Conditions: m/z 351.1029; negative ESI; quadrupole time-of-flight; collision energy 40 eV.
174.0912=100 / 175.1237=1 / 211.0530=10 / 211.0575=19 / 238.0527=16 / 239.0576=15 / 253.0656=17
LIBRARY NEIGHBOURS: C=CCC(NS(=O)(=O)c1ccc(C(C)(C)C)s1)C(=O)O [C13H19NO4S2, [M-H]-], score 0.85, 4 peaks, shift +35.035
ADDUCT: [M-H]-
FORMULA: C16H20N2O5S
FRAGMENTS: 253.0656 C11H13N2O3S-, 238.0527 C11H12NO3S-, 211.0530 C9H11N2O2S-, 174.0912 C11H12NO-
SMILES: CC(=O)N1CCCc2cc(S(=O)(=O)NC3CC(C(=O)O)C3)ccc21
NAME: (1r,3r)-3-(1-acetyl-1,2,3,4-tetrahydroquinoline-6-sulfonamido)cyclobutane-1-carboxylic acid
